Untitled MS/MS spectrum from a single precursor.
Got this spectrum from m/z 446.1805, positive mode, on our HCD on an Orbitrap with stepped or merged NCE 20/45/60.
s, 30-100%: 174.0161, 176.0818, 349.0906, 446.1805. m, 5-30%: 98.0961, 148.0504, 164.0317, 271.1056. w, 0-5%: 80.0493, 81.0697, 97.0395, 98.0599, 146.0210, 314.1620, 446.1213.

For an [M+H]+ ion, the uncharged species has mass 446.1805 - 1.0073 = 445.1732 Da.
Mass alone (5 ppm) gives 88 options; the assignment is C22H22F3N5O2, error +1.5 ppm, RDBE 13.
Main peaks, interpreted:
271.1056 C13H14F3N2O+, loss of C9H9N3O
176.0818 C9H10N3O+, loss of C13H13F3N2O
174.0161 C7H3F3NO+, loss of C15H20N4O
148.0504 C7H6N3O+, loss of C15H17F3N2O
98.0961 C6H12N+, loss of C16H11F3N4O2
This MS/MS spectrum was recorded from c1(C2CC2)cn2nc(OCC3CCN(C(=O)c4ccc(C(F)(F)F)nc4)CC3)ccc2n1, which has the formula C22H22F3N5O2.
